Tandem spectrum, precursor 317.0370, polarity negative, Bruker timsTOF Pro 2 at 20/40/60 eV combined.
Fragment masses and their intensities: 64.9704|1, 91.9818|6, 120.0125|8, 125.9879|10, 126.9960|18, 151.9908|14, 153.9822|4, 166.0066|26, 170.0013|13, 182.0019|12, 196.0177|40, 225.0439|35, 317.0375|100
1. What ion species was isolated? [M-H]-
2. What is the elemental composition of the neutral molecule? C12H15ClN2O4S
3. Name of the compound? 3-chloro-N-[2-(1,1-dioxo-1lambda6,2-thiazolidin-2-yl)ethyl]-4-hydroxybenzamide
4. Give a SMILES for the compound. O=C(NCCN1CCCS1(=O)=O)c1ccc(O)c(Cl)c1
